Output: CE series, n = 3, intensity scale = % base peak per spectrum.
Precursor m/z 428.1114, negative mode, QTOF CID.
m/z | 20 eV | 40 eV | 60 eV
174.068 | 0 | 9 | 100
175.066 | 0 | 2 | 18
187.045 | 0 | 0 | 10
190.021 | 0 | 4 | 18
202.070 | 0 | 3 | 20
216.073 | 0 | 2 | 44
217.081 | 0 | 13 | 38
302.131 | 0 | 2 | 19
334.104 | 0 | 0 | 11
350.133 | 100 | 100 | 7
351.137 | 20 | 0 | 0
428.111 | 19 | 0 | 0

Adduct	[M-H]-
Fragments	350.133 C20H20N3OS-, 334.104 C19H16N3OS-, 217.081 C12H13N2S-, 202.070 C12H12NS-, 190.021 C9H6N2OS-
Formula	C21H23N3O3S2
Smiles	CC(C)c1ccc(-c2csc(NC(=O)c3ccccc3N(C)S(C)(=O)=O)n2)cc1
